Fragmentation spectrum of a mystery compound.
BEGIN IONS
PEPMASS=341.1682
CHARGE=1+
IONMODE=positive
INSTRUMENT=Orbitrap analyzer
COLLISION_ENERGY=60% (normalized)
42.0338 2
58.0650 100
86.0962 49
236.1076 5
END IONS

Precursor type [M+H]+; M(neutral) = 341.1682 - 1.0073 = 340.1609 Da.
Filtering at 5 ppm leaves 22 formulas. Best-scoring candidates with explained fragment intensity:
C20H24N2OS 0.0 ppm, 100%
C12H20N8O4 +0.5 ppm, 97%
C12H26ClFN6S -0.9 ppm, 100%
C10H22F2N8OS +1.1 ppm, 100%
C15H19F3N6 -4.1 ppm, 97%
Equal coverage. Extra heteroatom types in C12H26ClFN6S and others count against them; C20H24N2OS stands (0.0 ppm, RDBE 10).
Taking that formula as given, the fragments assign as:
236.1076 C16H14NO+, loss of C4H11NS
86.0962 C5H12N+, loss of C15H13NOS
58.0650 C3H8N+, loss of C17H17NOS; dimethyliminium
Fragment-to-structure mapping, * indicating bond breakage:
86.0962 *CCCN(C)C
58.0650 *CN(C)C
The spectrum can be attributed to Propionylpromazine, C20H24N2OS, CCC(=O)c1ccc2c(c1)N(CCCN(C)C)c1ccccc1S2.
To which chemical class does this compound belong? Organoheterocyclic compounds > Benzothiazines > Phenothiazines
